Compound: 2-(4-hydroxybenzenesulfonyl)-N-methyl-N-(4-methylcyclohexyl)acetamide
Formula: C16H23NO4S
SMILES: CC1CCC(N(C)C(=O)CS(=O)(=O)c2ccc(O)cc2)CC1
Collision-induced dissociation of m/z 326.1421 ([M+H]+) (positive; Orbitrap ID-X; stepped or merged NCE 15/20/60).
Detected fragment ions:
mass/charge Int. label
326.1422 0.13 C16H24NO4S+
230.0483 1.00 C9H12NO4S+
212.0377 0.07 C9H10NO3S+
156.9954 0.14 C6H5O3S+
111.0439 0.08
109.0282 0.05
55.0540 0.22 C4H7+
